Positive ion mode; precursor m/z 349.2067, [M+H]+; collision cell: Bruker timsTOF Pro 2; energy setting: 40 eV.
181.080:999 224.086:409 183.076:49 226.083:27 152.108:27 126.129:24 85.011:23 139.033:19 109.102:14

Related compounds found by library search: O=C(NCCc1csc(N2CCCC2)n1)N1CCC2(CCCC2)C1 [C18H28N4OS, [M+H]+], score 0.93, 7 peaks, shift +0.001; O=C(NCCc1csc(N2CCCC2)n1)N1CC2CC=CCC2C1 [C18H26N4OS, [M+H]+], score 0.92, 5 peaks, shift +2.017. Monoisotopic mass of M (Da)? 348.1984. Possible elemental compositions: C18H28N4OS (+3.0 ppm), C12H28ClF3N6 (-6.3 ppm), C15H32N4OS2 (-6.7 ppm), C17H32O5S (+6.8 ppm), C20H29ClN2O (+7.4 ppm); 30 CHNOPSFCl formulas within 10 ppm. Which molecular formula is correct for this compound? C18H28N4OS. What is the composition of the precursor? C18H29N4OS+. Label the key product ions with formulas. 224.086 C10H14N3OS+; 181.080 C9H13N2S+. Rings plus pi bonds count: 7. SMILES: O=C(NCCc1csc(N2CCCC2)n1)N1CCC2CCCCC21.
